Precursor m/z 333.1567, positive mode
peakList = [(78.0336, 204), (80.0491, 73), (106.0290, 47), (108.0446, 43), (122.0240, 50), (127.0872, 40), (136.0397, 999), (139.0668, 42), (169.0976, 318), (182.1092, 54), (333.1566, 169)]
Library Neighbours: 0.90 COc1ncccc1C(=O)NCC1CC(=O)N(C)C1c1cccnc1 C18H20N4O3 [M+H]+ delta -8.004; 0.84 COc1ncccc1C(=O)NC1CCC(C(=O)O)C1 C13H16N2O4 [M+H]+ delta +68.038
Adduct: [M+H]+
Candidate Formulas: C9H26ClN6O3P (+0.5 ppm), C16H20N4O4 (+2.9 ppm), C10H21N8O3P (+6.0 ppm), C12H26ClFN2O5 (-6.0 ppm), C13H26F2O5S (+7.6 ppm); 47 CHNOPSFCl formulas within 10 ppm
Formula: C16H20N4O4
Fragments: 169.0976 C8H13N2O2+, 136.0397 C7H6NO2+, 78.0336 C5H4N+
Smiles: COc1ncccc1C(=O)N1CCOC(c2nnc(C(C)C)o2)C1
Instrument: Bruker timsTOF Pro 2
Collision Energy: 20/40/60 eV combined
Ccs: 175.9
